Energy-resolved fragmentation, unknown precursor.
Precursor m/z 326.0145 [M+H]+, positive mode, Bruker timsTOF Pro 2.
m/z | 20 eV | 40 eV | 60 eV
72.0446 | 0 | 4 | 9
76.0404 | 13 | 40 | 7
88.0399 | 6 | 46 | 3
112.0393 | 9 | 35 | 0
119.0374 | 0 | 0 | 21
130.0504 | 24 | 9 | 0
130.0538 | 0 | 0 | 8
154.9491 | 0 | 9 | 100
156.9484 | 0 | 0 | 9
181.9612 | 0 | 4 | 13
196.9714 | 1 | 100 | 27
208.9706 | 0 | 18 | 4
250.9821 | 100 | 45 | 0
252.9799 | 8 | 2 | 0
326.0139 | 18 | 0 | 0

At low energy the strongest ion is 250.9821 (C10H8BrN2O+), but at high energy 154.9491 (C6H4Br+) outgrows it.
Based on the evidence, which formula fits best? C12H12BrN3O3
SMILES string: n1c(-c2cccc(Br)c2)noc1CCNC(=O)CO
